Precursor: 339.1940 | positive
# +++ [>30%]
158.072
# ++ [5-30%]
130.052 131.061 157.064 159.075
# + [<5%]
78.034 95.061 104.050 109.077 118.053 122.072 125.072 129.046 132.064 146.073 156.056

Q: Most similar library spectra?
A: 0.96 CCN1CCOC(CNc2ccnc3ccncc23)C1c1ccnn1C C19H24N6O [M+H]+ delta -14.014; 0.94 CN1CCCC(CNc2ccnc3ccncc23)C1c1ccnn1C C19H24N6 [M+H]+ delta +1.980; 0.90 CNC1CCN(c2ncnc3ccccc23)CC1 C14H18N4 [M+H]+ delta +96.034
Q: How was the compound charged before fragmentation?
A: [M+H]+
Q: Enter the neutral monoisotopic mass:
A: 338.1855
Q: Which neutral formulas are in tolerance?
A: C18H22N6O (+3.6 ppm), C14H28ClFN4O2 (-5.2 ppm), C20H31ClS (+9.5 ppm); 34 CHNOPSFCl formulas within 10 ppm
Q: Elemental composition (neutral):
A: C18H22N6O
Q: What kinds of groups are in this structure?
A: tertiary amine; pyridine; morpholine; pyrazole
Q: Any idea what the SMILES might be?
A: CN1CCOC(CNc2ccnc3ccncc23)C1c1ccnn1C
Q: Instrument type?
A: Bruker timsTOF Pro 2
Q: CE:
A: 60 eV
Q: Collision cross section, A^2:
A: 180.4
